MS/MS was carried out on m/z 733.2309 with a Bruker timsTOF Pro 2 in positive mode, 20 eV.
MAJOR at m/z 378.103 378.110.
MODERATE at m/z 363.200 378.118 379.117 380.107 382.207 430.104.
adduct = [2M+Na]+
formula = C15H21N3O5S
rdbe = 7
